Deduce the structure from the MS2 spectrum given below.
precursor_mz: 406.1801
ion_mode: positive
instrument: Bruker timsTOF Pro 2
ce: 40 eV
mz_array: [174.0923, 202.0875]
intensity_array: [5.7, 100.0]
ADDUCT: [M+H]+
FORMULA: C20H27N3O4S
SMILES: O=C1CCCN1Cc1ccc(C(=O)N2CCCC(N3CCCS3(=O)=O)C2)cc1
NAME: 2-(1-{4-[(2-oxopyrrolidin-1-yl)methyl]benzoyl}piperidin-3-yl)-1lambda6,2-thiazolidine-1,1-dione
